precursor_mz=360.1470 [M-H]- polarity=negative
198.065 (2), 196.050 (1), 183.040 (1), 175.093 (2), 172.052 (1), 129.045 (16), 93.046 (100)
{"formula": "C20H19N5O2", "smiles": "c12cc(C(=O)N3CCCC(C(=O)Nc4ccccn4)C3)ccc1nccn2", "instrument": "Bruker timsTOF Pro 2", "collision_energy": "40 eV", "ccs": "188.0"}
